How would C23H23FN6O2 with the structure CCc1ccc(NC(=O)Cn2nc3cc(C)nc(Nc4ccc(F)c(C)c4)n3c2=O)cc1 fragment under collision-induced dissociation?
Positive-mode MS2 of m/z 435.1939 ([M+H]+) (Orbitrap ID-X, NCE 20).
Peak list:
{160.0758, 7} C10H10NO+, {233.1199, 20}, {250.1075, 10} C14H12N5+, {259.0990, 23},
{271.0990, 5} C14H12FN4O+, {286.1101, 16} C14H13FN5O+, {314.1051, 4} C15H13FN5O2+, {435.1945, 100} C23H24FN6O2+
